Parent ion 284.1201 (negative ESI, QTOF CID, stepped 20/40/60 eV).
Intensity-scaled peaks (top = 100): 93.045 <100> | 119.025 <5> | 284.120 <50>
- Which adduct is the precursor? [M-H]-
- Which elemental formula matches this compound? C16H16FN3O
- What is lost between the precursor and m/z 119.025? C10H12FN
- Identify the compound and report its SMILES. O=C(Nc1cccnc1)N1CCC(c2cccc(F)c2)C1
